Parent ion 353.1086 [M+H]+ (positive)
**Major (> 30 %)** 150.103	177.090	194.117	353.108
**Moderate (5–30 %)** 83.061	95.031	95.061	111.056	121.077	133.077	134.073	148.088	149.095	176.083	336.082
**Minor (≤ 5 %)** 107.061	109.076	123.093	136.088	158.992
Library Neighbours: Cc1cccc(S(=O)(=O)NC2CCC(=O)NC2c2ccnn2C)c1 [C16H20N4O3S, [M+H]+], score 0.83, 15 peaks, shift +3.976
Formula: C15H17FN4O3S
Smiles: Cn1nccc1C1NC(=O)CCC1NS(=O)(=O)c1ccccc1F
Instrument: Bruker timsTOF Pro 2
Collision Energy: stepped 20/40/60 eV
Ccs: 176.2
